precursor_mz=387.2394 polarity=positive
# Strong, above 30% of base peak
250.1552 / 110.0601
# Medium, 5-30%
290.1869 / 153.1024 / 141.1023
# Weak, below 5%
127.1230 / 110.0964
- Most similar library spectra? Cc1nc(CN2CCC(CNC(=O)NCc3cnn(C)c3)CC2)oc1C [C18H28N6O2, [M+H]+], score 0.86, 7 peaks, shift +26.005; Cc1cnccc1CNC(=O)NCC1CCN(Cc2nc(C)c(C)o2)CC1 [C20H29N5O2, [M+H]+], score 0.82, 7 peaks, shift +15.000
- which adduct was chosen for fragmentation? [M+H]+
- What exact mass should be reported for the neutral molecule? 386.2318
- Which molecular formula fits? C21H30N4O3
- Formula, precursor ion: C21H31N4O3+
- Peak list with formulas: 250.1552 C13H20N3O2+; 141.1023 C7H13N2O+; 110.0601 C6H8NO+
- How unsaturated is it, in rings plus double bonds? 9
- Structure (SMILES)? Cc1nc(CN2CCC(CNC(=O)NCc3cccc(CO)c3)CC2)oc1C
- Instrument: Orbitrap ID-X
- Which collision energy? 30% (normalized)
